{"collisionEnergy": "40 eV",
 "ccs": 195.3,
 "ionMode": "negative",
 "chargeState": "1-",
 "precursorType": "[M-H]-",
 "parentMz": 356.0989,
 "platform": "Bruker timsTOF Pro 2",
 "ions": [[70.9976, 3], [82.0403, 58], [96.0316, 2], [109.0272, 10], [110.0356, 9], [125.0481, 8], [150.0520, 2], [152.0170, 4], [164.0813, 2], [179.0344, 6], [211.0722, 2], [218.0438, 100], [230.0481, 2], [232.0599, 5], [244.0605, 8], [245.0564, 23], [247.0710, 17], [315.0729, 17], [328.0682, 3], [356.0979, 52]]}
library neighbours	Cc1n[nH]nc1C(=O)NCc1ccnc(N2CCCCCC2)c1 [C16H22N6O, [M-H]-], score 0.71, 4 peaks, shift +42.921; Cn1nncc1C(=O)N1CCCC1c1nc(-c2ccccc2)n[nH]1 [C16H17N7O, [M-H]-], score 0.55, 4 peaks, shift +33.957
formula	C17H16FN5OS
fragments	315.0729 C15H12FN4OS-; 247.0710 C13H12FN2S-; 245.0564 C13H10FN2S-; 218.0438 C12H9FNS-; 82.0403 C3H4N3-
neutral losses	C2H3N (acetonitrile) to 315.0729
name	N-[2-(4-fluorophenyl)-4,5,6,7-tetrahydro-1,3-benzothiazol-7-yl]-5-methyl-2H-1,2,3-triazole-4-carboxamide
smiles	Cc1n[nH]nc1C(=O)NC1CCCc2nc(-c3ccc(F)cc3)sc21
